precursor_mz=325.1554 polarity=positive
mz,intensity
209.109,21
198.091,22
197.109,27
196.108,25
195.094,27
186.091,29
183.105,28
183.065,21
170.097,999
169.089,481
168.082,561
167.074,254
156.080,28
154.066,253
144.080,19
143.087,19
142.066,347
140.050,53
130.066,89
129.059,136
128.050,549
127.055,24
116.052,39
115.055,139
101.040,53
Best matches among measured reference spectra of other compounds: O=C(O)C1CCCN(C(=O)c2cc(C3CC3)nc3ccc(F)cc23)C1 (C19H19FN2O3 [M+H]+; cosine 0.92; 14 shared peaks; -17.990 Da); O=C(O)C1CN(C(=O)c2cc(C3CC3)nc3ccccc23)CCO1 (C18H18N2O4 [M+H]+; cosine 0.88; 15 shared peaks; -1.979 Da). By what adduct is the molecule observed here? [M+H]+. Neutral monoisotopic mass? 324.1474. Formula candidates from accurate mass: C19H20N2O3 (+2.3 ppm), C11H21F5N2O3 (+2.7 ppm), C19H20F4 (-6.1 ppm), C14H20F4N2O2 (+6.3 ppm), C12H25FN4OS2 (+8.5 ppm); 42 CHNOPSFCl formulas within 10 ppm. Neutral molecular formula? C19H20N2O3. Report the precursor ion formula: C19H21N2O3+. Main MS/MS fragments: 170.097 C12H12N+, 168.082 C12H10N+, 128.050 C9H6N+. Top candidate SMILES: O=C(O)C1CCCN(C(=O)c2cc(C3CC3)nc3ccccc23)C1. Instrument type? Bruker timsTOF Pro 2. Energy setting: 60 eV. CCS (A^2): 177.8.
